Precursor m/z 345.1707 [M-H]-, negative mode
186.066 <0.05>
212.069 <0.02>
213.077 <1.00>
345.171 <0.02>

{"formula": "C21H22N4O", "fragments": "213.077 C11H9N4O-, 186.066 C10H8N3O-", "rdbe": "13", "groups": "benzene ring; imidazole", "smiles": "CC(CCc1ccccc1)N1CC(O)=C(c2nc3ccccc3[nH]2)C1=N", "instrument": "Orbitrap ID-X", "collision_energy": "NCE 45%"}
